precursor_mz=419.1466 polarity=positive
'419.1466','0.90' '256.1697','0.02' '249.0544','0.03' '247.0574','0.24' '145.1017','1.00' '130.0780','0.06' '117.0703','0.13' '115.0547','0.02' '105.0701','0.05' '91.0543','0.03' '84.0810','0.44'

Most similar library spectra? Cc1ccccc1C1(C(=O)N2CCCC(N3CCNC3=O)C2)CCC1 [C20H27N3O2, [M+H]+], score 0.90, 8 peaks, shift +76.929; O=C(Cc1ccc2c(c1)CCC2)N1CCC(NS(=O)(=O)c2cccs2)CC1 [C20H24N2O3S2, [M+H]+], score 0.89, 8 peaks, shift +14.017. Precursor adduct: [M+H]+. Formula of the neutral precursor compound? C21H26N2O3S2. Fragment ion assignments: 145.1017 C11H13+; 130.0780 C10H10+; 117.0703 C9H9+; 105.0701 C8H9+; 91.0543 C7H7+; 84.0810 C5H10N+. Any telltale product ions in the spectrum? 91.0543 = benzyl/tropylium, 84.0810 = tetrahydropyridinium (piperidine type). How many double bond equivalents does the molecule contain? 10. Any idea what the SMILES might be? O=C(Cc1ccc2c(c1)CCCC2)N1CCC(NS(=O)(=O)c2cccs2)CC1. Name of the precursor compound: N-{1-[2-(5,6,7,8-tetrahydronaphthalen-2-yl)acetyl]piperidin-4-yl}thiophene-2-sulfonamide. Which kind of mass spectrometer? Bruker timsTOF Pro 2. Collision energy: stepped 20/40/60 eV. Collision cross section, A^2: 203.5.
